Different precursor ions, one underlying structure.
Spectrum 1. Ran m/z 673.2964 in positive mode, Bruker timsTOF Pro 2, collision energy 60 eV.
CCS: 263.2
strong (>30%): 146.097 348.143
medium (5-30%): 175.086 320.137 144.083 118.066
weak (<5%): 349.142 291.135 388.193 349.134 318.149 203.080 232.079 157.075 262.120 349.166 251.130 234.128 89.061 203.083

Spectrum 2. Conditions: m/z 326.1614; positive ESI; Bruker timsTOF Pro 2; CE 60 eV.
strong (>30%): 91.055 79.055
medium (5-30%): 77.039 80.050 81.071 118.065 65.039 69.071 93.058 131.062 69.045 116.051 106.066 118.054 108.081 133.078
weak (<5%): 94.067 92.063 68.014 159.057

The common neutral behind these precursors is 325.1536 from 673.2964 as [2M+Na]+; 325.1541 from 326.1614 as [M+H]+.
Formula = C17H19N5O2
Fragments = from the [2M+Na]+ precursor, 348.143 C17H19N5NaO2+
Name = 5-{1-[(3-ethyloxetan-3-yl)methyl]-1H-1,2,3-triazol-4-yl}-3-(4-methylphenyl)-1,2,4-oxadiazole
Smiles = CCC1(Cn2cc(-c3nc(-c4ccc(C)cc4)no3)nn2)COC1
